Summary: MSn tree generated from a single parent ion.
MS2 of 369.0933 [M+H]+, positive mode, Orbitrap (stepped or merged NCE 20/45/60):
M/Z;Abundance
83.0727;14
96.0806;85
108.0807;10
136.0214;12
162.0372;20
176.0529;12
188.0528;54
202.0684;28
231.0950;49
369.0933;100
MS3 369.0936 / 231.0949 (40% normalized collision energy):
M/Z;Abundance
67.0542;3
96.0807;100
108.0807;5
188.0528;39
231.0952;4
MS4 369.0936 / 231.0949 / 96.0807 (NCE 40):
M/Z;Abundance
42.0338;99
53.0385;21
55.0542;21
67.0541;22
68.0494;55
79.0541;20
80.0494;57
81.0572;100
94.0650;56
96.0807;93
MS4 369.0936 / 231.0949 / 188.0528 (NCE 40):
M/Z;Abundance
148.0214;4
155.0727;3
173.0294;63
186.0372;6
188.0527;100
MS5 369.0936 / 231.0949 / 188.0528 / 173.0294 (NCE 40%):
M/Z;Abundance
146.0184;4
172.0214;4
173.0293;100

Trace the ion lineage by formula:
C16H21N2O4S2+, minus C3H6O4S gives C13H15N2S+, minus C7H5NS gives C6H10N+
C16H21N2O4S2+, minus C3H6O4S gives C13H15N2S+, minus C2H5N gives C11H10NS+, minus CH3 gives C10H7NS+
1. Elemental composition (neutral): C16H20N2O4S2
2. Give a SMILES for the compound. C1CC(c2nc3ccccc3s2)CCN1CCS(=O)(=O)CC(=O)O
